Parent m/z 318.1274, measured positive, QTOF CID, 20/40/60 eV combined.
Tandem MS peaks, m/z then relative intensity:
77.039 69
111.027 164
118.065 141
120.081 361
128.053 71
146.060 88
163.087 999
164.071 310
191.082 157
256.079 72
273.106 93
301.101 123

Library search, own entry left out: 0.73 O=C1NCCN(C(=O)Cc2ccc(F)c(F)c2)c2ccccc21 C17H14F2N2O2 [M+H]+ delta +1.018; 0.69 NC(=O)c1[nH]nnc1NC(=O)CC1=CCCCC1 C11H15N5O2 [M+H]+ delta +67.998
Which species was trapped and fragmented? [M+H]+
What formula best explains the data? C16H19N3O2S
Peak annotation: 301.101 C16H17N2O2S+, 273.106 C15H17N2OS+, 191.082 C10H11N2O2+, 163.087 C9H11N2O+, 146.060 C9H8NO+, 120.081 C8H10N+, 118.065 C8H8N+, 111.027 C6H7S+
What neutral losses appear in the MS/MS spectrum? H3N (ammonia) to 301.101, CH3NO (formamide (or NH3 + CO)) to 273.106
Characteristic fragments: 77.039 = phenyl
Which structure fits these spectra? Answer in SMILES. O=C(N)c1cccc(NC(C)C(=O)NCCc2cccs2)c1
